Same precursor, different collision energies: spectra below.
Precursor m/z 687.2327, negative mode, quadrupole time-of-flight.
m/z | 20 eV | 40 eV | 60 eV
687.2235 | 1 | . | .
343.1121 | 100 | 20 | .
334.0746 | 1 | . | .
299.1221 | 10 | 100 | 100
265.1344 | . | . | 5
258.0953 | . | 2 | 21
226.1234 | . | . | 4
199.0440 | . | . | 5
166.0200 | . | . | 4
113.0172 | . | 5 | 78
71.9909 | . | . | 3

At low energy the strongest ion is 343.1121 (C18H19N2O3S-), but at high energy 299.1221 (C17H19N2OS-) outgrows it.
Q: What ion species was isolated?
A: [2M-H]-
Q: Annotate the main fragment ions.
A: 343.1121 C18H19N2O3S-; 299.1221 C17H19N2OS-; 113.0172 C4H5N2S-
Q: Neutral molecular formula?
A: C18H20N2O3S
Q: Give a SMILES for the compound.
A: CC(C)c1ccc(C2CC2C(=O)NCc2nc(C(=O)O)cs2)cc1
